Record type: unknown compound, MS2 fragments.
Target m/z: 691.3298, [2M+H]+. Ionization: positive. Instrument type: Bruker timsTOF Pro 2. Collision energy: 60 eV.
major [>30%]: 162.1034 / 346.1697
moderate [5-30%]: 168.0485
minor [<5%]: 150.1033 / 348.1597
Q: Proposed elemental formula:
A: C17H23N5OS
Q: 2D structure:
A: CC(C)(C)c1nc(C(=O)NCc2nnc(C3CC3)n2C2CC2)cs1
